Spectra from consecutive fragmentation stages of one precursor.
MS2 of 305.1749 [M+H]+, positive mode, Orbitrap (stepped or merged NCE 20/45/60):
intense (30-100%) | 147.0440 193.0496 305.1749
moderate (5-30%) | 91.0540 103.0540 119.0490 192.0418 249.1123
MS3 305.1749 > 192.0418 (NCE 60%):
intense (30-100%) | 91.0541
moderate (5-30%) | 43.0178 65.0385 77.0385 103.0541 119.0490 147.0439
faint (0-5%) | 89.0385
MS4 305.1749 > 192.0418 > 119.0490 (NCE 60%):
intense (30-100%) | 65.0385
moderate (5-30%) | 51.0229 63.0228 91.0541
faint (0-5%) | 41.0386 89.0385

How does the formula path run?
C18H25O4+ -(C8H17)-> C10H8O4+
1. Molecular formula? C18H24O4
2. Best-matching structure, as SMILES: CCCCOc1ccc2c(C)cc(=O)oc2c1OCCCC
